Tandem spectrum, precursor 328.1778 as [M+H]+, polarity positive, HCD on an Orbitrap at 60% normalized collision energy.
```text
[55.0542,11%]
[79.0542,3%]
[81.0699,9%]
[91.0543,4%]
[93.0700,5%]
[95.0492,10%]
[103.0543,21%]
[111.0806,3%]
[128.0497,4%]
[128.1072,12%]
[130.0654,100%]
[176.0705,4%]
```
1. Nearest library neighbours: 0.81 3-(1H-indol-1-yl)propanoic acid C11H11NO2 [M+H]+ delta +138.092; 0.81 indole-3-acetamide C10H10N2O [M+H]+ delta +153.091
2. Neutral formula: C17H21N5O2
3. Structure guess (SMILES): O=C(NCc1cn(-c2ccccc2)nn1)N1CCC2(CCOC2)C1
